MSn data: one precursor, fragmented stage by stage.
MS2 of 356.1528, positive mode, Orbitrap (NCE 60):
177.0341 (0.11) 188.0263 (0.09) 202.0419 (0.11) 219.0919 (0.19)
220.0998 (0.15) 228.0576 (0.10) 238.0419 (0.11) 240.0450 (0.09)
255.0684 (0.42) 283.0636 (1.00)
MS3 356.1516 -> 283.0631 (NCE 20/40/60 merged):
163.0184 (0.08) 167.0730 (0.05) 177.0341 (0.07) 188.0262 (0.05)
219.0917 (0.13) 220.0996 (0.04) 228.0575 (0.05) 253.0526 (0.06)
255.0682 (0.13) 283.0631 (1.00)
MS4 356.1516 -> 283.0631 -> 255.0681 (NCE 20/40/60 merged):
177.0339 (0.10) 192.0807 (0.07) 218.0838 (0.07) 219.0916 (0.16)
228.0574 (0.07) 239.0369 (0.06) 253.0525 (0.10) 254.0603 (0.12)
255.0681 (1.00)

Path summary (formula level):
C20H23ClN3O+ -(C4H11N)-> C16H12ClN2O+ -(CO)-> C15H12ClN2+
Adduct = [M+H]+
Formula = C20H22ClN3O
Class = Aminoquinolines and derivatives
Name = amodiaquine
Smiles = CCN(CC)Cc1cc(Nc2ccnc3cc(Cl)ccc23)ccc1O
